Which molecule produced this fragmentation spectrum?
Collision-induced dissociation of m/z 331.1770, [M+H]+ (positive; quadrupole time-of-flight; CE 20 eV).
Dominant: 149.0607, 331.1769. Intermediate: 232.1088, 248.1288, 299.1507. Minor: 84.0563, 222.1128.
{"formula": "C17H22N4O3", "smiles": "COCc1ccc(C(=O)N2CC(OC)CC2c2nncn2C)cc1"}
